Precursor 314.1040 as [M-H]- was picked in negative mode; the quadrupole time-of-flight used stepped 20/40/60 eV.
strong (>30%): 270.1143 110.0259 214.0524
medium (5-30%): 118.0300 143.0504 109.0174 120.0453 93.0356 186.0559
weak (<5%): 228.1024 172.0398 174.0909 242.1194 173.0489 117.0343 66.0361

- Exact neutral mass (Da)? 315.1107
- Precursor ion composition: C17H16NO5-
- Interpreted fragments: 270.1143 C16H16NO3-, 214.0524 C12H8NO3-, 143.0504 C10H7O-, 118.0300 C7H4NO-, 110.0259 C5H4NO2-
- Fragment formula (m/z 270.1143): C16H16NO3-
- Precursor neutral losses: CO2 (carbon dioxide) to 270.1143
- Neutral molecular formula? C17H17NO5
- What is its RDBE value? 10
- Which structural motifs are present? carboxylic acid; amide; benzene ring; furan
- Best-matching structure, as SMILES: CC1(C)CC(NC(=O)c2ccc(C(=O)O)o2)c2ccccc2O1
